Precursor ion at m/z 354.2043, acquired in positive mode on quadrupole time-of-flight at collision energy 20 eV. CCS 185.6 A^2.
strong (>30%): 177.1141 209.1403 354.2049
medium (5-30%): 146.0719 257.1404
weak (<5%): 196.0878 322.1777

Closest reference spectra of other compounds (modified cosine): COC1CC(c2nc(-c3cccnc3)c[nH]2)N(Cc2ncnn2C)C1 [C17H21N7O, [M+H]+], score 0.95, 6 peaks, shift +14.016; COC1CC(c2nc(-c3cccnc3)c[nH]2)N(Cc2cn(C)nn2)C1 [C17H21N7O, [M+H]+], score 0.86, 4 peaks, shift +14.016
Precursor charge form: [M+H]+
Give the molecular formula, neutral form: C18H23N7O
MS2 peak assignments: 257.1404 C14H17N4O+, 209.1403 C10H17N4O+, 177.1141 C9H13N4+
SMILES: CCn1ncnc1CN1CC(OC)CC1c1nc(-c2cccnc2)c[nH]1
